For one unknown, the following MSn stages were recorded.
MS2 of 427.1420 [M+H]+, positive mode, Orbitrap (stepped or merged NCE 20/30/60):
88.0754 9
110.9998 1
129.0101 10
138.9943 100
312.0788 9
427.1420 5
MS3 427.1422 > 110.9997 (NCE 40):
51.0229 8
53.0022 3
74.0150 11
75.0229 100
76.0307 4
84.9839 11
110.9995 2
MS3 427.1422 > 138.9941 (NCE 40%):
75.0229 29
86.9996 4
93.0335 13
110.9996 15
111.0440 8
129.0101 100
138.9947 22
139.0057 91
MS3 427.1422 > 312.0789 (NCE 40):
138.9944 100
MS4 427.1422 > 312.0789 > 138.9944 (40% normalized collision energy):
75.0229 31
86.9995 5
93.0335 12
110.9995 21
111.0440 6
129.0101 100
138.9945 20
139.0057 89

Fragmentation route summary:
C23H24ClN2O4+ -(C17H20N2O4)-> C6H4Cl+
C23H24ClN2O4+ -(C16H20N2O3)-> C7H4ClO+
C23H24ClN2O4+ -(C5H9NO2)-> C18H15ClNO2+ -(C11H11NO)-> C7H4ClO+
Question: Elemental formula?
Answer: C23H23ClN2O4
Question: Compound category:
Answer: Benzoylindoles
Question: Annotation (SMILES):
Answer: COc1ccc2c(c1)c(CC(=O)N1CCOCC1)c(C)n2C(=O)c1ccc(Cl)cc1
